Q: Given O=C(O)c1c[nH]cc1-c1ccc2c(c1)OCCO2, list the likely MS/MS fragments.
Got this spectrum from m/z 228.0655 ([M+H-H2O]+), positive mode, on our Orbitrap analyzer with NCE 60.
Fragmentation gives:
89.0382	51	C7H5+
91.0539	12	C7H7+
115.0539	18
116.0491	83
128.0491	85	C9H6N+
134.0596	22
144.0440	100	C9H6NO+
156.0439	35	C10H6NO+
157.0518	12	C10H7NO+
172.0391	56	C10H6NO2+
173.0595	17
